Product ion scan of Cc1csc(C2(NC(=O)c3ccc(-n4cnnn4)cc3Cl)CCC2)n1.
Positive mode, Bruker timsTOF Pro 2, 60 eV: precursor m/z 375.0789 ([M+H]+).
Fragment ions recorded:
strong (>30%): 137.0304 [C7H7NS+] 123.9947 [C6H3ClN+]
medium (5-30%): 179.0036 178.9996 152.0533 [C8H10NS+] 151.0051 150.0359 [C8H8NS+] 112.0221 [C5H6NS+]
weak (<5%): 152.0488 138.0286 100.0223 [C4H6NS+] 97.0120 77.0377 [C6H5+]
CCS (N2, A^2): 189.8
